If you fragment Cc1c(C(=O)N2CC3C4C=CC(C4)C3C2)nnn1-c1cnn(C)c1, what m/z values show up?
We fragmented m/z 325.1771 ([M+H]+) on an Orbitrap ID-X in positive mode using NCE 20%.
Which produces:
68.0492 177 C4H6N+
96.0440 179 C5H6NO+
96.0553 75
136.0866 238
136.1117 359 C9H14N+
137.0706 121
162.0659 475 C8H8N3O+
162.0910 301 C10H12NO+
164.0815 999
180.0766 53
231.1239 509 C12H15N4O+
269.1762 51
297.1711 71
325.1770 168 C17H21N6O+
